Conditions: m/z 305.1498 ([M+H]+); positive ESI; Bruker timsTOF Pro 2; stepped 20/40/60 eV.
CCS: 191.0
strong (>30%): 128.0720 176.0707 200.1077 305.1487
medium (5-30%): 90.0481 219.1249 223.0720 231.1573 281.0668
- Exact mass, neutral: 304.1423
- Ion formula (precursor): C16H21N2O4+
- Annotate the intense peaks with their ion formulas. 200.1077 C13H14NO+, 176.0707 C10H10NO2+, 128.0720 C6H10NO2+
- The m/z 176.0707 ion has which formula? C10H10NO2+
- For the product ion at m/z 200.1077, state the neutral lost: C3H7NO3
- Composition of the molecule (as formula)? C16H20N2O4
- Index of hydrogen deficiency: 8
- What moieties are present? carboxylic acid; amide; benzene ring; pyrrolidine
- Report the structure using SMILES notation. CC(=O)NCc1ccc(C(=O)N2CCC(C)(C(=O)O)C2)cc1
- Proposed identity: 1-[4-(acetamidomethyl)benzoyl]-3-methylpyrrolidine-3-carboxylic acid
